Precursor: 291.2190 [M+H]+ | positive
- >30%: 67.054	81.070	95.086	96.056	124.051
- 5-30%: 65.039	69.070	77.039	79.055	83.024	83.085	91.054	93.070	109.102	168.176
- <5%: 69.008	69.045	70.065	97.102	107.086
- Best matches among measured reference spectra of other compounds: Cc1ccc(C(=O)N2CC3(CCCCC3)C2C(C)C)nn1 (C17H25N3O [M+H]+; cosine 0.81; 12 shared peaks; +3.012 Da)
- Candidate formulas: C14H31N2O2P (-2.0 ppm), C16H26N4O (+3.7 ppm), C16H34S2 (+5.3 ppm); 8 CHNOPSFCl formulas within 10 ppm
- Which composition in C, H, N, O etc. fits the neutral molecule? C16H26N4O
- Formula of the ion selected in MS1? C16H27N4O+
- Assign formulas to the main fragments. 124.051 C5H6N3O+; 109.102 C8H13+; 96.056 C4H6N3+; 95.086 C7H11+; 93.070 C7H9+; 81.070 C6H9+; 79.055 C6H7+; 67.054 C5H7+
- Annotated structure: Cn1ccc(NC(=O)N2CCCC3(CCCCCC3)C2)n1
- MS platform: Bruker timsTOF Pro 2
- Collision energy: 60 eV
- CCS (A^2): 171.5
